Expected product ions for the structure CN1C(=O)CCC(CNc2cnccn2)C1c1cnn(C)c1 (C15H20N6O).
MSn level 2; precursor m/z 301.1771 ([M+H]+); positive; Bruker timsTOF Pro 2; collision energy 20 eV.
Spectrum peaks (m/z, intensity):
108.0569	4
121.0757	3
133.0766	8
163.0887	5
175.0864	2
194.1297	100
206.1295	30
301.1789	3
CCS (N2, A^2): 170.3
